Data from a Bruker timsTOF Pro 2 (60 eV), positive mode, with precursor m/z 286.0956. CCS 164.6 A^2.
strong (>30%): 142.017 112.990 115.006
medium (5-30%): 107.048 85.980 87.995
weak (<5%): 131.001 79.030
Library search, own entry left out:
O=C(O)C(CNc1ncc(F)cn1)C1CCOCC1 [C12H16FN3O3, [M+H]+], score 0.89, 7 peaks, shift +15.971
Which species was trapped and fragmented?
[M+H]+
Candidate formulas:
C12H16ClN3O3 (+1.1 ppm), C10H21ClNO4P (-4.7 ppm), C9H16FNO8 (+8.2 ppm), C12H16ClF4N (-8.5 ppm); 29 CHNOPSFCl formulas within 10 ppm
Empirical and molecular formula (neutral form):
C12H16ClN3O3
Inferred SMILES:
O=C(O)C(CNc1ncc(Cl)cn1)C1CCOCC1
What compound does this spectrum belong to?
3-[(5-chloropyrimidin-2-yl)amino]-2-(oxan-4-yl)propanoic acid
